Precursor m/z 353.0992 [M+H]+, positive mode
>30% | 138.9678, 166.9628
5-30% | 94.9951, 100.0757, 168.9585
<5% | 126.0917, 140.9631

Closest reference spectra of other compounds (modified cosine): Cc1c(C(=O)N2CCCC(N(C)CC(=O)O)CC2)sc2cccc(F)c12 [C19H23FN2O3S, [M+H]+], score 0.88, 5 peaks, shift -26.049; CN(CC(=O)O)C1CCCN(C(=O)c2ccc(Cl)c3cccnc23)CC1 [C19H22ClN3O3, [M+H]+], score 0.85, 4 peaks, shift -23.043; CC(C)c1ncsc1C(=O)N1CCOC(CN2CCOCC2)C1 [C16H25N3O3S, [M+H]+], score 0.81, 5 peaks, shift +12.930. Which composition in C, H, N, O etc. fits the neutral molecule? C16H20N2O3S2. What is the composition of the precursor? C16H21N2O3S2+. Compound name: 2-[(morpholin-4-yl)methyl]-4-{thieno[3,2-b]thiophene-2-carbonyl}morpholine. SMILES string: O=C(c1cc2sccc2s1)N1CCOC(CN2CCOCC2)C1. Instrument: Bruker timsTOF Pro 2. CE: 60 eV. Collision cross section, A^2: 177.8.
